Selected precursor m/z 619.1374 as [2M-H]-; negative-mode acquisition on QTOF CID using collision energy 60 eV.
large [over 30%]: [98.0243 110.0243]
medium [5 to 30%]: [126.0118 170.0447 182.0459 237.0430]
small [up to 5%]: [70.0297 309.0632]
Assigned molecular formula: C14H15ClN2O4. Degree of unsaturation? 8. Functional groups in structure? carboxylic acid, amide, lactam, benzene ring, aryl chloride. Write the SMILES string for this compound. c1(Cl)ccc(N2CC(C(=O)NCCC(=O)O)CC2=O)cc1.
